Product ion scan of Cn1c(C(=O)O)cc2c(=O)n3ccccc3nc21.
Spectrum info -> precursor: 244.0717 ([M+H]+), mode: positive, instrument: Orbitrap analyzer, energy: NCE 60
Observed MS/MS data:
68.049 33
78.034 28
96.044 100
129.045 15
131.060 35
145.076 17
157.063 29 C9H7N3+
172.087 52 C10H10N3+
185.058 19 C10H7N3O+
198.066 41 C11H8N3O+
199.074 24 C11H9N3O+
200.082 15 C11H10N3O+
